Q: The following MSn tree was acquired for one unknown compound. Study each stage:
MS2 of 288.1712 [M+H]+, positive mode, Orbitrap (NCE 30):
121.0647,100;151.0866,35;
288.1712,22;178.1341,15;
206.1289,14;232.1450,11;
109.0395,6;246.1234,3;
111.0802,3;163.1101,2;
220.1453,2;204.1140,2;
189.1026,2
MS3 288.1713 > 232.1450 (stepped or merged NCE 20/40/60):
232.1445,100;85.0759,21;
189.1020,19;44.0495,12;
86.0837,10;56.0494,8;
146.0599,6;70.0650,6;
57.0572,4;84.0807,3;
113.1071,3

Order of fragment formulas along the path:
C16H22N3O2+ -(C3H4O)-> C13H18N3O+
Determine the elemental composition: C16H21N3O2. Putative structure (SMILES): COc1ccc(CNC(=O)c2cnn(C(C)C)c2C)cc1.
